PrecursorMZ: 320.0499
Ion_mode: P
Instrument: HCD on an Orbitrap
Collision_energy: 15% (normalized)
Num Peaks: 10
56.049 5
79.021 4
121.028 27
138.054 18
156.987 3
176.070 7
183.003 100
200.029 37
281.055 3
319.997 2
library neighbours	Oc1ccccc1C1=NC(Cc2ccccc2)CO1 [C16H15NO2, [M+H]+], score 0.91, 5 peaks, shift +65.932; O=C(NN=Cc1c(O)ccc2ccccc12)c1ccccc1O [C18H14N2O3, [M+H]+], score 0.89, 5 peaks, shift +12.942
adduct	[M+H]+
neutral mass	319.0434
formula	C16H14ClNO2S
precursor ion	C16H15ClNO2S+
fragments	200.029 C9H11ClNS+, 183.003 C9H8ClS+, 176.070 C10H10NO2+, 138.054 C7H8NO2+, 121.028 C7H5O2+
smiles	O=C1NC(CCSc2ccc(Cl)cc2)Oc2ccccc21
